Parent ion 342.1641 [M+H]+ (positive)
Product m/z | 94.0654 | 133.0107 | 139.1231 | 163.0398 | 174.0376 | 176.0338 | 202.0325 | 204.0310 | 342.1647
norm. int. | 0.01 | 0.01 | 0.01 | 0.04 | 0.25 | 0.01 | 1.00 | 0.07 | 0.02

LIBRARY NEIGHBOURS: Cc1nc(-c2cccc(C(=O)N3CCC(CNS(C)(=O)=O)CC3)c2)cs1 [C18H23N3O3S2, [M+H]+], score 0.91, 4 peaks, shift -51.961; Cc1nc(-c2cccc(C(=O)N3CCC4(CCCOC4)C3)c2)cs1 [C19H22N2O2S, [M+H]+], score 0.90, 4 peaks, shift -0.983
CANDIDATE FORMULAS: C14H26F2NO4P (+0.2 ppm), C13H22F3N3O4 (+1.7 ppm), C19H23N3OS (+1.9 ppm), C16H21F6N (-2.9 ppm), C19H20FN3O2 (+8.4 ppm); 43 CHNOPSFCl formulas within 10 ppm
FORMULA: C19H23N3OS
FRAGMENTS: 202.0325 C11H8NOS+; 174.0376 C10H8NS+
SMILES: Cc1nc(-c2ccc(C(=O)N3CC4CCN(C)CC4C3)cc2)cs1
NAME: rac-4-{4-[(3aR,7aR)-5-methyl-octahydro-1H-pyrrolo[3,4-c]pyridine-2-carbonyl]phenyl}-2-methyl-1,3-thiazole
INSTRUMENT: Bruker timsTOF Pro 2
COLLISION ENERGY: 40 eV
CCS: 187.4
